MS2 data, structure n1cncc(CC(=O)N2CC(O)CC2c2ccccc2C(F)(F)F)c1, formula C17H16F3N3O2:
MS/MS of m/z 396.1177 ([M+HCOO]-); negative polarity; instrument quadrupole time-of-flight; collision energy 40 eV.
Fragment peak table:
# s, 30-100%
93.0451, 119.0253
# m, 5-30%
84.0086, 160.0778, 178.0621, 195.0927, 280.1095, 290.0947
CCS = 183.6
